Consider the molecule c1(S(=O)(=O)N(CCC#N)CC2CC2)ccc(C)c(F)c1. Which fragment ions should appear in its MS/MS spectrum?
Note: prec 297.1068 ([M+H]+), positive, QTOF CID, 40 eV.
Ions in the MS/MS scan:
#m/z (Th)	abundance %	annotation
79.055	6
80.050	4
83.030	6
91.055	8
93.058	4
94.066	7
96.081	24	C6H10N+
106.066	15	C7H8N+
108.081	42
109.045	100	C7H6F+
137.052	14
173.007	25	C7H6FO2S+
